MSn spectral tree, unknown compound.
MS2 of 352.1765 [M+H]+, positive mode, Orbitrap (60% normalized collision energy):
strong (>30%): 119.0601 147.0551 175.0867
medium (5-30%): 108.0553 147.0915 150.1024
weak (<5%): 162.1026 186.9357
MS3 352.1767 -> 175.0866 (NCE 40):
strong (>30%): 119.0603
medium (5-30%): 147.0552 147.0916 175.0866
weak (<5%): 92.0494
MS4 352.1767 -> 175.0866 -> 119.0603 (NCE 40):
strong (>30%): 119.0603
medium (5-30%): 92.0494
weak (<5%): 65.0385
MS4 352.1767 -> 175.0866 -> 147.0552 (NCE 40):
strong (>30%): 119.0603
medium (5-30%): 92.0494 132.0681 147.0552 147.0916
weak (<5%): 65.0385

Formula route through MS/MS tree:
C19H22N5O2+ -(C9H11N3O)-> C10H11N2O+ -(C3H4O)-> C7H7N2+
C19H22N5O2+ -(C9H11N3O)-> C10H11N2O+ -(C2H4)-> C8H7N2O+
{"formula": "C19H21N5O2", "smiles": "CCn1c(=O)n(CC(=O)Nc2cnc(CC3CC3)nc2)c2ccccc21"}
